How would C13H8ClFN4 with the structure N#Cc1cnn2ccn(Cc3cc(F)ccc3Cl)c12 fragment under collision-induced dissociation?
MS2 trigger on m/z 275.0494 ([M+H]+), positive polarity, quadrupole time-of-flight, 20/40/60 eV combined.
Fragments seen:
strong (>30%): 143.0062 [C7H5ClF+]
medium (5-30%): 107.0297 [C7H4F+] 108.0372 [C7H5F+] 275.0501 [C13H9ClFN4+]
weak (<5%): 83.0299 116.9908
